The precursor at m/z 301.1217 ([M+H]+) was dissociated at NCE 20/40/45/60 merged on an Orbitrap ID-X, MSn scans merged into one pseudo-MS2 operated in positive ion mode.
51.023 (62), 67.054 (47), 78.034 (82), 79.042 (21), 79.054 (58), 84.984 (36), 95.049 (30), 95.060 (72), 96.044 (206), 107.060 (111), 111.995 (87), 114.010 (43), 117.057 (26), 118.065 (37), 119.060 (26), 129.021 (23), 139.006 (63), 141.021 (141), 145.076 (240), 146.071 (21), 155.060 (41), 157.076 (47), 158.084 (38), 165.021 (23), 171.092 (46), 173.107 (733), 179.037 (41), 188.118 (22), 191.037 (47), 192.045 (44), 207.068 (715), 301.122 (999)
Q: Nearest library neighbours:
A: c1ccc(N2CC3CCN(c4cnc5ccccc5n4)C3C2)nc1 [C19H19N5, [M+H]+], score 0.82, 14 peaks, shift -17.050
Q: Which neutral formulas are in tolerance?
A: C16H17ClN4 (+0.8 ppm), C11H22F2N2OS2 (+0.9 ppm), C14H13FN6O (+3.1 ppm), C8H15F3N6O3 (-4.5 ppm), C14H21FN2S2 (+4.7 ppm); 19 CHNOPSFCl formulas within 5 ppm
Q: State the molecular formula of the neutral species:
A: C16H17ClN4
Q: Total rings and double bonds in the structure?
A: 10
Q: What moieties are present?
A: pyridine, pyrrolidine, aryl chloride
Q: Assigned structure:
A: Clc1cnccc1N1CCC2CN(c3ccccn3)CC21
